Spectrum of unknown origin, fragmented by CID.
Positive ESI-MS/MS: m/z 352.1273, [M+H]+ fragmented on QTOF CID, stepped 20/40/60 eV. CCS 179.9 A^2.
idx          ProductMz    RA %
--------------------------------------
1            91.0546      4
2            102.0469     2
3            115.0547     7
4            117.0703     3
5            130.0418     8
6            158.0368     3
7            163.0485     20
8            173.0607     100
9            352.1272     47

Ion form [M+H]+; neutral M computed as 352.1273 - 1.0073 = 351.1200.
Formula: C17H16F3N3O2, +1.6 ppm, RDBE 10 (one of 80 candidates at 10 ppm).
The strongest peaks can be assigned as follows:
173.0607 C11H9O2+, loss of C6H8F3N3
163.0485 C6H6F3N2+, loss of C11H11NO2
115.0547 C9H7+, loss of C8H10F3N3O2
91.0546 C7H7+, loss of C10H10F3N3O2; benzyl/tropylium
Here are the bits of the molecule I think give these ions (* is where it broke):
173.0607 *C(=O)c1coc2ccc(CC)cc12
163.0485 *Cc1nccn1CC(F)(F)F
Best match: CCc1ccc2occ(C(=O)NCc3nccn3CC(F)(F)F)c2c1 [C17H16F3N3O2]
